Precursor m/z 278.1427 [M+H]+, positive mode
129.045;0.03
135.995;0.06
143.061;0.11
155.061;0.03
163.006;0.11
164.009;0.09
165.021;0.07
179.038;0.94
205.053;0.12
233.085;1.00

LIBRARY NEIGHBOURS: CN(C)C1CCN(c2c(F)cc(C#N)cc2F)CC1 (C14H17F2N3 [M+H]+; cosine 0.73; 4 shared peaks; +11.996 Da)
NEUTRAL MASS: 277.1346
FORMULA: C15H20ClN3
SMILES: CN(C)C1CCCN(c2ccc(C#N)c(Cl)c2)CC1
INSTRUMENT: Bruker timsTOF Pro 2
COLLISION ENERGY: stepped 20/40/60 eV
CCS: 170.0
